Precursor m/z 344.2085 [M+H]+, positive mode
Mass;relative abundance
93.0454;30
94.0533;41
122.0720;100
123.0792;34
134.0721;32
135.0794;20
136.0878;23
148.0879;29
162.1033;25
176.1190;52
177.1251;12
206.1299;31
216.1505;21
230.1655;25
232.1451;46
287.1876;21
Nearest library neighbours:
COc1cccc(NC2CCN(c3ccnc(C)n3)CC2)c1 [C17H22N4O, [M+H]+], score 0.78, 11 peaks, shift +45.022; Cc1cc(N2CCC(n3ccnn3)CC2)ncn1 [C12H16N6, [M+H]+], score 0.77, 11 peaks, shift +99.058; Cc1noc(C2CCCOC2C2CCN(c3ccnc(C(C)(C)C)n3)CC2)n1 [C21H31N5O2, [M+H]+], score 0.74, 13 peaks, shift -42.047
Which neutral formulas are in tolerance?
C18H25N5O2 (+1.2 ppm), C18H33NOS2 (+2.5 ppm), C13H25F4N5O (+5.0 ppm), C11H30N5O5P (+8.1 ppm), C16H24F3N5 (+8.3 ppm); 28 CHNOPSFCl formulas within 10 ppm
Neutral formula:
C18H25N5O2
Give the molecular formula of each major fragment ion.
232.1451 C13H18N3O+, 176.1190 C10H14N3+, 122.0720 C6H8N3+
Assigned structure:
Cc1nccc(N2CCC(C3OCCCC3c3nc(C)no3)CC2)n1
Instrument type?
Bruker timsTOF Pro 2
Energy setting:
60 eV
Collision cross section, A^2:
187.5
